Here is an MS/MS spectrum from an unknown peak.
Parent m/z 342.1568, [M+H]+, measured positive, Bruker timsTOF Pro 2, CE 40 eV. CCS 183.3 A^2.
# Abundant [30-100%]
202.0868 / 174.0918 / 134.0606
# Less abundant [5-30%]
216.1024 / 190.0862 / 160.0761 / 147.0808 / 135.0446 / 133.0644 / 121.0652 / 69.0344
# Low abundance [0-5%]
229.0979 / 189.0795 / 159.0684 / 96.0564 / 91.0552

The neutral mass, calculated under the [M+H]+ assumption, is 342.1568 - 1.0073 = 341.1495 Da.
Accurate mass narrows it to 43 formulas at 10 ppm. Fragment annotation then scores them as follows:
C14H20FN5O4 -1.2 ppm, 100%
C17H19N5O3 +2.2 ppm, 100%
C12H20ClN9O +4.7 ppm, 100%
Tie-break: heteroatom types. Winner C17H19N5O3 (+2.2 ppm, RDBE 11); runner-up C14H20FN5O4 needs more element kinds.
Consistent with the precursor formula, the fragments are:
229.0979 C13H13N2O2+, loss of C4H7N3O
202.0868 C12H12NO2+, loss of C5H8N4O
190.0862 C11H12NO2+, loss of C6H8N4O
174.0918 C11H12NO+, loss of C6H8N4O2
160.0761 C10H10NO+, loss of C7H10N4O2
134.0606 C8H8NO+, loss of C9H12N4O2
69.0344 C4H5O+, loss of C13H15N5O2
Bond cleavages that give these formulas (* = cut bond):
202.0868 *CCc1coc(-c2ccc(OC)cc2)n1
190.0862 *Cc1coc(-c2ccc(OC)cc2)n1
174.0918 *CCc1coc(-c2ccc(*)cc2)n1
160.0761 *Cc1coc(-c2ccc(*)cc2)n1
Formula C17H19N5O3 - structure COc1ccc(-c2nc(CCNC(=O)C(C)n3cncn3)co2)cc1.
Isomers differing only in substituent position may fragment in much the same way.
